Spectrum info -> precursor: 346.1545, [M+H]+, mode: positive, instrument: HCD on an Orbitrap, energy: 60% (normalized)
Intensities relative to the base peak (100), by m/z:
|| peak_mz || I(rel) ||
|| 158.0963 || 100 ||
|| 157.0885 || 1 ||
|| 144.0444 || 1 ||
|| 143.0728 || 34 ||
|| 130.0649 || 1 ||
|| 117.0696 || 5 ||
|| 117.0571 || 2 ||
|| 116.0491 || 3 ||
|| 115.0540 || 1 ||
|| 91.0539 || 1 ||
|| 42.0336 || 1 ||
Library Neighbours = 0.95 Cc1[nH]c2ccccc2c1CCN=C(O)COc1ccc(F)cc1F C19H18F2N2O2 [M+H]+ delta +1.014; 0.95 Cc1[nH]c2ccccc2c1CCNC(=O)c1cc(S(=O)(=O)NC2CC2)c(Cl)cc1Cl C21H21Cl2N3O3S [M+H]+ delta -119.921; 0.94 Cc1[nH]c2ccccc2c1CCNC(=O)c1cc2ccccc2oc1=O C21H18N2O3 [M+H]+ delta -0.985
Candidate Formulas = C13H23N5O4S (+0.4 ppm), C21H19N3O2 (-1.5 ppm), C11H25FN3O6P (+2.1 ppm), C14H24F4NO2P (-2.5 ppm), C10H21F2N5O6 (+3.6 ppm); 30 CHNOPSFCl formulas within 5 ppm
Formula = C21H19N3O2
Groups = amide; benzene ring; pyridine; indole
Smiles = Cn1cc(CCNC(=O)c2cc(=O)[nH]c3ccccc23)c2ccccc21
